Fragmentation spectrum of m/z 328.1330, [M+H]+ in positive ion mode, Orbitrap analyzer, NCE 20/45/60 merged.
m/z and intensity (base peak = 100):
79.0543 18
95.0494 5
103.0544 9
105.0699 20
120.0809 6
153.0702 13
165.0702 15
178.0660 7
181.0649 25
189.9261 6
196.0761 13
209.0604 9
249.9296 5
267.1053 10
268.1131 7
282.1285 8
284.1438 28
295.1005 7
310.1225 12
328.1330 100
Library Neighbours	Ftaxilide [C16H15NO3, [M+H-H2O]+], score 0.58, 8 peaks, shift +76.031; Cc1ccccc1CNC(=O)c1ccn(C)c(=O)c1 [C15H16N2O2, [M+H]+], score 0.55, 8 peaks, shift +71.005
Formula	C22H17NO2
Fragments	310.1225 C22H16NO+; 295.1005 C21H13NO+; 284.1438 C21H18N+; 282.1285 C21H16N+; 267.1053 C20H13N+; 196.0761 C13H10NO+; 105.0699 C8H9+; 103.0544 C8H7+
Smiles	c1cc(-n2c(=O)c3ccccc3c3ccccc3c2=O)c(C)cc1C
